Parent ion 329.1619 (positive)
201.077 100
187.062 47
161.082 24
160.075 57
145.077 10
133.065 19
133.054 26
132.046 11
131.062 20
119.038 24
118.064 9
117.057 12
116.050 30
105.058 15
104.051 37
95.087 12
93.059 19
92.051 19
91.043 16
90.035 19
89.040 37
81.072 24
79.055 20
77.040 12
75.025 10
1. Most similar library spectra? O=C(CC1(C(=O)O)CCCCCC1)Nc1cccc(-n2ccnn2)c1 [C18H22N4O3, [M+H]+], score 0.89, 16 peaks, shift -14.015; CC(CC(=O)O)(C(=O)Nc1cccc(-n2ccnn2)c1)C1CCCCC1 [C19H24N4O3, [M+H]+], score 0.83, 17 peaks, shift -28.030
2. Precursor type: [M+H]+
3. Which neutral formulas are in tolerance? C14H21FN4O4 (-0.2 ppm), C17H20N4O3 (+3.3 ppm), C12H26F2N4S2 (-6.3 ppm), C10H17FN10O2 (+8.0 ppm); 43 CHNOPSFCl formulas within 10 ppm
4. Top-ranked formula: C17H20N4O3
5. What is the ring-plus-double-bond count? 10
6. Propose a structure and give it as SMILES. O=C(CC1(C(=O)O)CCCCC1)Nc1cccc(-n2ccnn2)c1
7. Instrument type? Bruker timsTOF Pro 2
8. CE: 60 eV
9. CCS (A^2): 188.5
